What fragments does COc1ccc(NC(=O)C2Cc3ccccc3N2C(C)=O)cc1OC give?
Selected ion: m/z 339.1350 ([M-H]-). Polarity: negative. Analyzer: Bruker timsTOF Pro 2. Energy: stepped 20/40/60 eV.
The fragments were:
> 94.030   0.05 [C5H4NO-]
> 121.017   0.07
> 122.025   0.35
> 137.049   0.19 [C7H7NO2-]
> 149.012   0.42
> 164.035   0.30 [C8H6NO3-]
> 223.065   0.04
> 238.088   0.07 [C15H12NO2-]
> 267.078   0.12
> 282.102   0.19 [C16H14N2O3-]
> 297.125   1.00 [C17H17N2O3-]
> 339.136   0.09 [C19H19N2O4-]
